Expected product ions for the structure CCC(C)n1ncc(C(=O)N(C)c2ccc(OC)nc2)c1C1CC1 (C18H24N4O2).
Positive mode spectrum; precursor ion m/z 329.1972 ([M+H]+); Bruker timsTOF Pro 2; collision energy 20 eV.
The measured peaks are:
High (over 30%): 273.135,329.198. Mid (5 to 30%): 135.056,139.087,165.067,191.119. Low (up to 5%): 137.072.
